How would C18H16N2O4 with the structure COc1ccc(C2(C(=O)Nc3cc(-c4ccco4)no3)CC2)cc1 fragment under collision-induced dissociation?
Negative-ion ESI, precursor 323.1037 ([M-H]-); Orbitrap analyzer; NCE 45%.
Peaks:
157.0525=100, 174.0549=54, 187.0626=53, 72.9924=52, 41.9980=49, 132.0573=40, 215.0576=36, 111.0246=32
